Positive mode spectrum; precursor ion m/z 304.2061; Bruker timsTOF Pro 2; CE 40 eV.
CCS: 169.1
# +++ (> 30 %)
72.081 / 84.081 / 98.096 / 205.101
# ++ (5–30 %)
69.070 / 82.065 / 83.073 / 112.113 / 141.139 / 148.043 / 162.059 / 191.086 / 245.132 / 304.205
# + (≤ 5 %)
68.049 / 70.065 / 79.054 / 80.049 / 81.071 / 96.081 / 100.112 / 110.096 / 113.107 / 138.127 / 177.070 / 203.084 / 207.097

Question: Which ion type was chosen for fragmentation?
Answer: [M+H]+
Question: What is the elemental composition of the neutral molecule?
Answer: C14H29N3O2S
Question: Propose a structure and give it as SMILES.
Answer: CCN(C)CC1CCN(S(=O)(=O)N2CCCC(C)C2)C1
